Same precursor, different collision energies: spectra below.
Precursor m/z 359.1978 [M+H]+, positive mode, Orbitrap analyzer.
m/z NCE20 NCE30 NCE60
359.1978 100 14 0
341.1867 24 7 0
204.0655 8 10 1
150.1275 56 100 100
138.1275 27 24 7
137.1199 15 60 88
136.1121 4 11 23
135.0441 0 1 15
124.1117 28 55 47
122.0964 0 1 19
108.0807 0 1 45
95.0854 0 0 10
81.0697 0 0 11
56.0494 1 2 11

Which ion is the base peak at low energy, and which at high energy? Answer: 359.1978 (C20H27N2O4+) and 150.1275 (C10H16N+), respectively.
Which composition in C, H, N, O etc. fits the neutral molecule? C20H26N2O4
Output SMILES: CC(Oc1ccc2c(c1)OCO2)C(=O)N1CC(N2CC3CCCC3C2)C1
